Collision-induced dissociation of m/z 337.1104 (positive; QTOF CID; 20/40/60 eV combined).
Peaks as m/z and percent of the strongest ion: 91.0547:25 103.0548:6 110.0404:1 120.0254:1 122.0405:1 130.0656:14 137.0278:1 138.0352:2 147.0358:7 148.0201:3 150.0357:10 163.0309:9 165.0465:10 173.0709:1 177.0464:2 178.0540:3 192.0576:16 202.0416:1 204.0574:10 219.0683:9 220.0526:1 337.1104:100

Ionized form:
[M+H]+
Molecular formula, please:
C18H13FN4O2
Annotation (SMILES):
O=c1c2ccc(F)cc2ncn1Cc1noc(Cc2ccccc2)n1
Molecule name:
3-[(5-benzyl-1,2,4-oxadiazol-3-yl)methyl]-7-fluoro-3,4-dihydroquinazolin-4-one
